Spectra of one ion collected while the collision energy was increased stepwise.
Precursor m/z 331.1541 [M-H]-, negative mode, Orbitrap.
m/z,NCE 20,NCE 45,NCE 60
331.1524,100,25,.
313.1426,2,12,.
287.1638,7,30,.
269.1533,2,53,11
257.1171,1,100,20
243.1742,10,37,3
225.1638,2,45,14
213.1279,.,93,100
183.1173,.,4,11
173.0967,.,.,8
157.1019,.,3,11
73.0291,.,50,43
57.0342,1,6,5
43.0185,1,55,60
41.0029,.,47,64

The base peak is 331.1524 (C19H23O5-) when the collision energy is low and 213.1279 (C15H17O-) when it is high.
Question: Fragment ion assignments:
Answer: 313.1426 C19H21O4-, 287.1638 C18H23O3-, 269.1533 C18H21O2-, 257.1171 C16H17O3-, 243.1742 C17H23O-, 225.1638 C17H21-, 213.1279 C15H17O-, 183.1173 C14H15-
Question: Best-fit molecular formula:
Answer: C19H24O5
Question: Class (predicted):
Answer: Prenol lipids / Diterpenoids
Question: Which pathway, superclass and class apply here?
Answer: Terpenoids / Diterpenoids
Question: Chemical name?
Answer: Gibberellin A4
Question: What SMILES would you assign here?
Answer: C=C1CC23CC1CCC2C12CCC(O)C(C)(C(=O)O1)C2C3C(=O)O
Question: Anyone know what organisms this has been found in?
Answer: Pisum sativum, Pinus sylvestris, Pinus attenuata, Gibberella fujikuroi and 18 more
